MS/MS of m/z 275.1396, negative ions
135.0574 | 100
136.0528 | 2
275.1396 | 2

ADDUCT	[M-H]-
CANDIDATE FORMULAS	C9H21N6O2P (+1.9 ppm), C15H20N2O3 (-1.9 ppm), C10H20F4N2O2 (+2.8 ppm), C14H25ClO3 (-8.5 ppm), C11H24N4S2 (+9.6 ppm); 14 CHNOPSFCl formulas within 10 ppm
FORMULA	C15H20N2O3
FRAGMENTS	135.0574 C7H7N2O-
SMILES	Cc1cccc(C(=O)NC2(C)CCCCC2C(=O)O)n1
INSTRUMENT	Bruker timsTOF Pro 2
COLLISION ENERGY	40 eV
CCS	171.3
